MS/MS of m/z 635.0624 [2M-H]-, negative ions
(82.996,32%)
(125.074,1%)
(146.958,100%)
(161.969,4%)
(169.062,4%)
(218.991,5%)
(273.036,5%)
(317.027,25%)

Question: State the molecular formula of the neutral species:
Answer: C11H14N2O5S2
Question: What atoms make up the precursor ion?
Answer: C22H27N4O10S4-
Question: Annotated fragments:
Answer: 218.991 C6H7N2O3S2-, 169.062 C7H9N2O3-, 161.969 C4H4NO2S2-, 146.958 C4H3O2S2-, 82.996 C4H3S-
Question: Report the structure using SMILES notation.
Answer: O=C(CNS(=O)(=O)c1cccs1)NC1CC(C(=O)O)C1
Question: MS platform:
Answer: Bruker timsTOF Pro 2
Question: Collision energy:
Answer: 60 eV
Question: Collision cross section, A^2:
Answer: 228.8
